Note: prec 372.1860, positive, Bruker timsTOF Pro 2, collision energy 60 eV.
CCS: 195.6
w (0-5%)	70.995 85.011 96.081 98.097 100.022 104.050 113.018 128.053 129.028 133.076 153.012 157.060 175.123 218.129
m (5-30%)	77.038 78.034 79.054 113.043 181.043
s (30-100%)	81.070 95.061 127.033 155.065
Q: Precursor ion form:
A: [M+H]+
Q: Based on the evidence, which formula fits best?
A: C19H25N5OS
Q: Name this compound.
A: 1-[(1r,4r)-4-[(pyridin-2-yl)amino]cyclohexyl]-3-(4,5,6,7-tetrahydro-1,3-benzothiazol-2-yl)urea
Q: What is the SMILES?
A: O=C(Nc1nc2c(s1)CCCC2)NC1CCC(Nc2ccccn2)CC1
